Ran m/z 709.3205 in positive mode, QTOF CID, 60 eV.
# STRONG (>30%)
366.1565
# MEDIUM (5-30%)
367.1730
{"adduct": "[2M+Na]+", "neutral_mass": "343.1644", "formula": "C17H21N5O3", "precursor_ion": "C34H42N10NaO6+", "rdbe": "10"}
